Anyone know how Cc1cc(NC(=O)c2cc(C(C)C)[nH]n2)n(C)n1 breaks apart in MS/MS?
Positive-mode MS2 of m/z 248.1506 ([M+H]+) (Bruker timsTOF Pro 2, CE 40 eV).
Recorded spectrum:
peaks <- data.frame(peak_mz = c(69.0447, 94.0526, 95.0602, 97.0633, 112.0873, 122.0480, 137.0714, 138.0668),
  h = c(5, 6, 3, 3, 21, 11, 100, 26))
CCS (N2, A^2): 161.0
